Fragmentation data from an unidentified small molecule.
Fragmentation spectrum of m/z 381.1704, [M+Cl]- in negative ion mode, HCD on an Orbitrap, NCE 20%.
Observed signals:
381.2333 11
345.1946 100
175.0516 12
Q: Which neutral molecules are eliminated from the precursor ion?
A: ClH (hydrogen chloride) to 345.1946
Q: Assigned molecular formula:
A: C18H26N4O3
Q: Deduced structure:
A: CC(=O)Nc1cccc(NC(=O)N2CCCN(C(=O)C(C)C)CC2)c1
